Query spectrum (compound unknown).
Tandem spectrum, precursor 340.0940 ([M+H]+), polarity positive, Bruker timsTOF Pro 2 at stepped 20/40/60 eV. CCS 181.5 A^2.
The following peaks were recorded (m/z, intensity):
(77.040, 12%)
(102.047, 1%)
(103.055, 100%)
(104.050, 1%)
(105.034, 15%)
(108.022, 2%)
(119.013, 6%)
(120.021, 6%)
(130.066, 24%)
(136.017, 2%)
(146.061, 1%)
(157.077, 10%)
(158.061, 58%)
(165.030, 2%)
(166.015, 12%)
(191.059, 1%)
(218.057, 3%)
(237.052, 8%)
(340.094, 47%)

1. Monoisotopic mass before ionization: 339.0855
2. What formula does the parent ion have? C17H14N3O5+
3. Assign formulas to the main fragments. 218.057 C10H8N3O3+, 166.015 C7H4NO4+, 158.061 C10H8NO+, 157.077 C10H9N2+, 130.066 C9H8N+, 119.013 C7H3O2+, 105.034 C7H5O+, 77.040 C6H5+
4. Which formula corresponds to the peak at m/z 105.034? C7H5O+
5. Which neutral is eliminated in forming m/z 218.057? C7H6O2
6. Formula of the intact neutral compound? C17H13N3O5
7. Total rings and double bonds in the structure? 13
8. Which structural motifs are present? amide, phenol, nitro, benzene ring
9. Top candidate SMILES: O=C(NCc1coc(-c2ccccc2)n1)c1ccc([N+](=O)[O-])c(O)c1
